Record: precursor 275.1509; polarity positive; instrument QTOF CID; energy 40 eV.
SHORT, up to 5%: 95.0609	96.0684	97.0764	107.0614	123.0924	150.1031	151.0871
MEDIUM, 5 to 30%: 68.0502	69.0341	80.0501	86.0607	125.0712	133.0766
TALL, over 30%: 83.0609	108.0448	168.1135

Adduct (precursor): [M+H]+. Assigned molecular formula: C14H18N4O2. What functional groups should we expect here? amide; alcohol; pyrazole. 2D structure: C1(O)CC(NC(=O)c2[nH]ccc2C)C1n1cc(C)cn1.
